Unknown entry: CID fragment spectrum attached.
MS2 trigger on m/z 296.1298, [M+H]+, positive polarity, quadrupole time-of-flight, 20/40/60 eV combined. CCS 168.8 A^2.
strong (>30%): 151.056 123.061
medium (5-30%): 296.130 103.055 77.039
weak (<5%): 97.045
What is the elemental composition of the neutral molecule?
C15H18FNO4
State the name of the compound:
1-(4-fluoro-3,5-dimethylbenzoyl)-4-hydroxypiperidine-4-carboxylic acid
Canonical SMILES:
Cc1cc(C(=O)N2CCC(O)(C(=O)O)CC2)cc(C)c1F
